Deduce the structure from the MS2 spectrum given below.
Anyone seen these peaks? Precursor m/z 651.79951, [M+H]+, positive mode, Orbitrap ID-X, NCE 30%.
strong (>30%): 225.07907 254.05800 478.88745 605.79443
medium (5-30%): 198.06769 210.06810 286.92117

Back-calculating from [M+H]+, 651.79951 - 1.0073 yields a neutral mass of 650.7922 Da.
Elemental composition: C15H12I3NO4, +3.4 ppm, RDBE 9.
Taking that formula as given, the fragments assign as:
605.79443 C14H11I3NO2+, loss of formic acid (or H2O + CO) (CH2O2)
478.88745 C14H11I2NO2+, loss of CH2IO2
286.92117 C9H4IO3+, loss of C6H9I2NO
To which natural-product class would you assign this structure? Amino acids and Peptides > Small peptides > Aminoacids
Taxonomic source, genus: Homo
Name: liothyronine; Formula: C15H12I3NO4; SMILES: NC(Cc1cc(I)c(Oc2ccc(O)c(I)c2)c(I)c1)C(=O)O
